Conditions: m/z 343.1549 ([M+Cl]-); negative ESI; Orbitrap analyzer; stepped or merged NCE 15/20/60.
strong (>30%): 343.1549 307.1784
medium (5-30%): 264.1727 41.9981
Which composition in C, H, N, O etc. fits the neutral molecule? C15H24N4O3. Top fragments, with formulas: 307.1784 C15H23N4O3-, 41.9981 CNO-. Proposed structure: C1(CNC(=O)NCc2cn(C(C)(C)C)c(=O)[nH]c2=O)CCC1.
